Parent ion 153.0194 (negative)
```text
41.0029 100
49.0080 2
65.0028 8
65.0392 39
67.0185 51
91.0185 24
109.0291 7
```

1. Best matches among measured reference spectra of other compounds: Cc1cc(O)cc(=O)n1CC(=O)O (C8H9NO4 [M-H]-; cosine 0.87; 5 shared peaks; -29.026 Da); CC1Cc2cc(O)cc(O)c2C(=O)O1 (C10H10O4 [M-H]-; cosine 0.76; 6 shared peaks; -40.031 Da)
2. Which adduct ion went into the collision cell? [M-H]-
3. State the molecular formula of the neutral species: C7H6O4
4. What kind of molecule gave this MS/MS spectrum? Benzenoids > Benzene and substituted derivatives > Benzoic acids and derivatives
5. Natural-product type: Shikimates and Phenylpropanoids / Phenolic acids (C6-C1) / Simple phenolic acids
6. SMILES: O=C(O)c1c(O)cccc1O
7. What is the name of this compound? 2,6-DIHYDROXYBENZOIC ACID
8. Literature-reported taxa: Olea europaea
9. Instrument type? Orbitrap ID-X
10. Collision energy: NCE 60
